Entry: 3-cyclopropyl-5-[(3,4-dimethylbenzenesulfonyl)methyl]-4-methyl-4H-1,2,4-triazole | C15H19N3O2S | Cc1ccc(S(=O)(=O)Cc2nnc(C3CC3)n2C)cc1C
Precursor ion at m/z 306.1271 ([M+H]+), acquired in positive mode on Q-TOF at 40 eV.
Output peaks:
Ion m/z | RelativeIntensity [%] | Annotation
----- | ----- | -----
122.0718 | 100 | C6H8N3+
136.0875 | 97 | C7H10N3+
137.0952 | 76 | 
81.0455 | 17 | C4H5N2+
96.0669 | 13 | 
152.0826 | 7 | 
111.0796 | 4 | 
95.0610 | 4 | 
110.0718 | 4 | C5H8N3+
97.0637 | 4 | 
82.0654 | 3 | 
153.0375 | 3 | C8H9OS+
109.0640 | 2 | 
CCS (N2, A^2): 174.6
